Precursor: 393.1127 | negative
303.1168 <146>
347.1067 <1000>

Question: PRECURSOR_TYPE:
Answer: [M+HCOO]-
Question: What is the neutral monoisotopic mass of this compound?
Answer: 348.1144
Question: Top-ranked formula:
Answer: C17H20N2O4S
Question: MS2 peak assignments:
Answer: 347.1067 C17H19N2O4S-, 303.1168 C16H19N2O2S-
Question: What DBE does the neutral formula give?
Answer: 9
Question: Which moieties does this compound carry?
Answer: carboxylic acid, sulfonamide, benzene ring, pyridine, pyrrolidine
Question: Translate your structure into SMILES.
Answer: CCC1C(C(=O)O)CCN1S(=O)(=O)c1c(C)ccc2cccnc12
Question: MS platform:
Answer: Orbitrap ID-X
Question: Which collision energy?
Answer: NCE 15%
